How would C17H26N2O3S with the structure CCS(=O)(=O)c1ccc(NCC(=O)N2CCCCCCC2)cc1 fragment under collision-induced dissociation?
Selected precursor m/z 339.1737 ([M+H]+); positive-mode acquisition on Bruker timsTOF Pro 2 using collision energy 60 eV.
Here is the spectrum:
HIGH: m/z 105.0582
MID: m/z 104.0504 114.1289 170.0281 198.0593
LOW: m/z 76.0311 78.0471 121.0533
